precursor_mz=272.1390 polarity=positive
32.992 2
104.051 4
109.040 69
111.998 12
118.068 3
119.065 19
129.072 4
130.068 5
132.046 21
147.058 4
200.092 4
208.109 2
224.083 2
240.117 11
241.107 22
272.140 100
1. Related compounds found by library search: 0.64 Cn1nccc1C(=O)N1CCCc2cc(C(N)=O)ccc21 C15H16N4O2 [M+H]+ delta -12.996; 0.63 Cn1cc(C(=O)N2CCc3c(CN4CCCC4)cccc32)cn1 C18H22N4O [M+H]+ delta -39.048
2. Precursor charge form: [M+H]+
3. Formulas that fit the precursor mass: C15H17N3O2 (-1.3 ppm), C9H22ClN3O4 (+6.8 ppm), C13H22NO3P (-7.4 ppm), C14H22ClNO2 (-8.1 ppm), C11H13N9 (+8.6 ppm); 20 CHNOPSFCl formulas within 10 ppm
4. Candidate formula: C15H17N3O2
5. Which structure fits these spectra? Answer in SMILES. COC1Cc2ccccc2N(C(=O)c2ccnn2C)C1
6. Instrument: Bruker timsTOF Pro 2
7. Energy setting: stepped 20/40/60 eV
8. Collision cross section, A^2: 160.1
